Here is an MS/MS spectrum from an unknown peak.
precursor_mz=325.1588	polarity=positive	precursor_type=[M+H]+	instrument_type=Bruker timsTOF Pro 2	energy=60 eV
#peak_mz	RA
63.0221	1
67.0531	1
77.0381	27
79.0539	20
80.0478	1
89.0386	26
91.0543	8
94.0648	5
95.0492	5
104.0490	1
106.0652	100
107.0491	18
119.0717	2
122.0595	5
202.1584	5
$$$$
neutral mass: 324.1508
fragments: 106.0652 C7H8N+, 89.0386 C7H5+, 77.0381 C6H5+
formula: C16H24N2O3S
rdbe: 6
smiles: CC(=O)NCc1ccc(S(=O)(=O)NCC2CCCCC2)cc1
name: N-({4-[(cyclohexylmethyl)sulfamoyl]phenyl}methyl)acetamide
